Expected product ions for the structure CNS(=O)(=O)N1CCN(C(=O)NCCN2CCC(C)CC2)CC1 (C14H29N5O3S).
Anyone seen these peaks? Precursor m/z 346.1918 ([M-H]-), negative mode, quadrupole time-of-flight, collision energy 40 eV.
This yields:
92.989, 0.21; 93.998, 0.09; 109.007, 0.09; 178.066, 1.00
